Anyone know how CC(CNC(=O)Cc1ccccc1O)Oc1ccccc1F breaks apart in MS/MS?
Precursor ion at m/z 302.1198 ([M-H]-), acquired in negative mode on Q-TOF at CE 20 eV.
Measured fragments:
111.0257;1.00
133.0292;0.06
190.0876;0.30
CCS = 172.0
